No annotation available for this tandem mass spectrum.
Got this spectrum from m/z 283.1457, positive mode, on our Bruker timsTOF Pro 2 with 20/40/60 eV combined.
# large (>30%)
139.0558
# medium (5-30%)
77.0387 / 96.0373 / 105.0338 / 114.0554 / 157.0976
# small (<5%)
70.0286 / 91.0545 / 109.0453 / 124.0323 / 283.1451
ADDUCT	[M+H]+
FORMULA	C14H19FN2O3
SMILES	COc1ccc(CN(C)C(=O)N2CCOCC2)cc1F
NAME	N-[(3-fluoro-4-methoxyphenyl)methyl]-N-methylmorpholine-4-carboxamide
